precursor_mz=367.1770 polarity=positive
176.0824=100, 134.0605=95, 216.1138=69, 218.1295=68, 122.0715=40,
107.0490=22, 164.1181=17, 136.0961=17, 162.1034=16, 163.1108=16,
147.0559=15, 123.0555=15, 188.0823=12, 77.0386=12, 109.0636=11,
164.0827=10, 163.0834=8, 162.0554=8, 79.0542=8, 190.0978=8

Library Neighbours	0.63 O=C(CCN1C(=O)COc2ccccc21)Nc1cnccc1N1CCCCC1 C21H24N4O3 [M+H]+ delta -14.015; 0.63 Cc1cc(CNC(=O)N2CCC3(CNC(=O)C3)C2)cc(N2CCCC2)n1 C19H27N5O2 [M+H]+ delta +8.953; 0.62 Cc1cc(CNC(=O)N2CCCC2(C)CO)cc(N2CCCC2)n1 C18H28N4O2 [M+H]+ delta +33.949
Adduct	[M+H]+
Candidate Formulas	C20H22N4O3 (+1.5 ppm), C16H30O7S (-4.1 ppm), C14H24F2N4O5 (-4.8 ppm), C11H27N8O2PS (-4.9 ppm); 66 CHNOPSFCl formulas within 10 ppm
Formula	C20H22N4O3
Diagnostic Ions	77.0386 = phenyl
Smiles	O=C(CCN1C(=O)COc2ccccc21)Nc1ccc(N2CCCC2)nc1
Instrument	Bruker timsTOF Pro 2
Collision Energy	60 eV
Ccs	193.5
